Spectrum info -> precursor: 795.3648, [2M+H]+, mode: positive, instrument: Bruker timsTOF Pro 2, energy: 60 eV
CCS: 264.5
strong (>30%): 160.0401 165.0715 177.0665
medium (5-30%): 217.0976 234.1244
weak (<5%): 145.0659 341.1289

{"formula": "C22H24FN3O3", "rdbe": "12", "smiles": "O=C(NCc1cccc(C(=O)NC2CC2)c1)NC1CCCOc2c(F)cccc21"}
